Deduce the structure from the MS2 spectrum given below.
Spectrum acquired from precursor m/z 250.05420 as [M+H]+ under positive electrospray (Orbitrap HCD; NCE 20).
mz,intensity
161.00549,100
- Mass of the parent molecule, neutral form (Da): 249.0460
- The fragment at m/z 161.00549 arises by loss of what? C3H7NO2
- Assigned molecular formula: C12H11NO3S
- Any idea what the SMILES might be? CC(NC(=O)c1ccc2sccc2c1)C(=O)O
